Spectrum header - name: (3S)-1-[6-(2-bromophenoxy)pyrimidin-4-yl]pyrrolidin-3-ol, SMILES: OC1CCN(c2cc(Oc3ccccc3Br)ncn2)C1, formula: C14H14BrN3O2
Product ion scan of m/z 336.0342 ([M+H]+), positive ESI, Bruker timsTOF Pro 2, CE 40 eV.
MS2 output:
>30%: 336.034 [C14H15BrN3O2+] | 5-30%: 70.066 [C4H8N+] / 137.072 / 160.040 / 212.083 [C12H10N3O+] / 240.114 [C14H14N3O+] / 256.109 [C14H14N3O2+] / 318.025 [C14H13BrN3O+] | <5%: 181.960 / 238.098 [C14H12N3O+] / 277.993 [C11H9BrN3O+] / 308.003 [C12H11BrN3O2+]
CCS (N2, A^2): 167.1
